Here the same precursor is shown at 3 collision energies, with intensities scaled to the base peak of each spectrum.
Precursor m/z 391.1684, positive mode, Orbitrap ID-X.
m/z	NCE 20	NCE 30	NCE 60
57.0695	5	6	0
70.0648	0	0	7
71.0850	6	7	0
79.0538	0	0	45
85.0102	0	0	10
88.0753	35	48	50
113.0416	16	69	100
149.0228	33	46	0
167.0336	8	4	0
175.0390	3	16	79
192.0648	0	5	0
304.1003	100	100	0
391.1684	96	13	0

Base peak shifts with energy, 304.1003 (C16H18NO3S+) first, then 113.0416 (C6H9S+) at the top of the ramp.
Ion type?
[M+H]+
From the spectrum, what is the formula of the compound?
C20H26N2O4S
What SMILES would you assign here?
COc1cccc2cc(C(=O)NCC3(N4CCOCC4)CCSCC3)oc12
